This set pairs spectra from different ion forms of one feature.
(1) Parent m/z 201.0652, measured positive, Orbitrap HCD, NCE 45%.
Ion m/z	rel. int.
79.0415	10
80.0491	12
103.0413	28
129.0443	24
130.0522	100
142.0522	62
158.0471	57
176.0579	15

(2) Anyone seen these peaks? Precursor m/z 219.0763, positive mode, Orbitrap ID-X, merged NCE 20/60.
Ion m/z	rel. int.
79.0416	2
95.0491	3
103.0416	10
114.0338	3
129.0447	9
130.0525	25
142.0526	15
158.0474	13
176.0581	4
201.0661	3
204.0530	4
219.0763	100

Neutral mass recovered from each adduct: 218.0685 from 201.0652 as [M+H-H2O]+; 218.0690 from 219.0763 as [M+H]+.
{"formula": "C11H10N2O3", "fragments": "from the [M+H-H2O]+ precursor, 176.0579 C9H8N2O2+, 158.0471 C9H6N2O+, 142.0522 C9H6N2+, 130.0522 C8H6N2+, 129.0443 C8H5N2+", "smiles": "COc1cccc(-n2ccc(C(=O)O)n2)c1", "name": "1-(3-methoxyphenyl)-1H-pyrazole-3-carboxylic acid"}
